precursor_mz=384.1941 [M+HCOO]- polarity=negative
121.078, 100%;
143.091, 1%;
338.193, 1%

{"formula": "C20H25N3O2", "rdbe": "10", "smiles": "Cc1ccc(NC(=O)NCC2CCCOC2c2ccccc2)c(C)n1", "instrument": "Bruker timsTOF Pro 2", "collision_energy": "40 eV", "ccs": "277.8"}
